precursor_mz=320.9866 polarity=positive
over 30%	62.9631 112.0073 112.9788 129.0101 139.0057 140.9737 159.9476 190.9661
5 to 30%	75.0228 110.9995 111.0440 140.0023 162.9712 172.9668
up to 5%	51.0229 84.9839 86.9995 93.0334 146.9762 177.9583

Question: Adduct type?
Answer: [M+H]+
Question: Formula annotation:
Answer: C11H10Cl2N2O3S
Question: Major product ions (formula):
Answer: 159.9476 C6H2Cl2O+; 112.0073 C6H5Cl+; 110.9995 C6H4Cl+
Question: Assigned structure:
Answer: COc1c(S(=O)(=O)n2cnc(C)c2)ccc(Cl)c1Cl
Question: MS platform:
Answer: Orbitrap ID-X
Question: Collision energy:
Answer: NCE 60%
